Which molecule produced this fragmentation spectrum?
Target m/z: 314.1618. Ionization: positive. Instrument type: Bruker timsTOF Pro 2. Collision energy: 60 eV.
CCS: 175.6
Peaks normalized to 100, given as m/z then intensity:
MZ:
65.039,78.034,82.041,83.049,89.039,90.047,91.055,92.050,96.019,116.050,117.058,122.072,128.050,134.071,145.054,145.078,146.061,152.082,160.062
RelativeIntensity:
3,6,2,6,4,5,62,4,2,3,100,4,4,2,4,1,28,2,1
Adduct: [M+H]+
Formula: C16H19N5O2
Groups: amide, pyridine
Smiles: O=C(NCC1CCOC1c1ncn[nH]1)c1cccnc1C1CC1
